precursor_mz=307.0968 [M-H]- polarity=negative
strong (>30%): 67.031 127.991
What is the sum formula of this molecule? C14H17ClN4O2
Predicted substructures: amide, pyridine, imidazole, aryl chloride
Annotated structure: CCOc1ncc(C(=O)NC(C)Cn2ccnc2)cc1Cl
Which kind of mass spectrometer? Bruker timsTOF Pro 2
Energy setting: 40 eV
CCS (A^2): 177.2
